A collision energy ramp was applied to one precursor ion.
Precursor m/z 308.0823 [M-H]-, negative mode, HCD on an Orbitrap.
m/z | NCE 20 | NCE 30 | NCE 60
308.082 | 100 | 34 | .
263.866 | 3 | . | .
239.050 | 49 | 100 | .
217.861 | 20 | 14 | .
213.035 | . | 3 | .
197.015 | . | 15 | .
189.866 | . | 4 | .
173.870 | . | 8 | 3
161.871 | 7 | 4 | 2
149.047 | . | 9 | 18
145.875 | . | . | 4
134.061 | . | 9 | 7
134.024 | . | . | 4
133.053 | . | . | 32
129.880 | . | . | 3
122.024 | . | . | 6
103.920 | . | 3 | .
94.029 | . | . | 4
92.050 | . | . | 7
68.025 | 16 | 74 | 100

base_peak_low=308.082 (C12H14N5O3S-); base_peak_high=68.025 (C2H2N3-)
FORMULA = C12H15N5O3S
SMILES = c1(S(=O)(=O)NCCn2cncn2)ccc(NC(C)=O)cc1
